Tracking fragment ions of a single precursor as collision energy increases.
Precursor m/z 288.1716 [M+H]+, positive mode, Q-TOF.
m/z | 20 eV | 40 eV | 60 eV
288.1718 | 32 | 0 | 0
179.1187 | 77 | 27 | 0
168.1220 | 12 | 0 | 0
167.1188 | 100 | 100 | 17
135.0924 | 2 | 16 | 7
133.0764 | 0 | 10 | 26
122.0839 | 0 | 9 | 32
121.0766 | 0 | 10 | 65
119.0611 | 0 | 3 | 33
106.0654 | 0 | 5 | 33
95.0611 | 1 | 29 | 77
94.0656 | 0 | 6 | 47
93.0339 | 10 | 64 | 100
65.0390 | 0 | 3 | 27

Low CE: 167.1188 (C9H15N2O+) most intense. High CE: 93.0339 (C6H5O+) most intense.
Question: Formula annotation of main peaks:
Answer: 179.1187 C10H15N2O+, 167.1188 C9H15N2O+, 135.0924 C8H11N2+, 133.0764 C8H9N2+, 122.0839 C7H10N2+, 121.0766 C7H9N2+, 119.0611 C7H7N2+, 106.0654 C7H8N+
Question: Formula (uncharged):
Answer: C16H21N3O2
Question: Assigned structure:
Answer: Cn1nccc1C1OCCCC1CNC(=O)C#CC1CC1
